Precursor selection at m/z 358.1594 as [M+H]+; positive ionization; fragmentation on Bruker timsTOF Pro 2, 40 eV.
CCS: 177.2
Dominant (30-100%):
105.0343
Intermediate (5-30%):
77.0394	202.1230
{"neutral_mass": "357.1511", "fragments": "202.1230 C13H16NO+, 105.0343 C7H5O+, 77.0394 C6H5+", "formula": "C19H23N3O2S", "rdbe": "10", "smiles": "CN(Cc1nccs1)C(=O)C1(C)CCCN(C(=O)c2ccccc2)C1"}
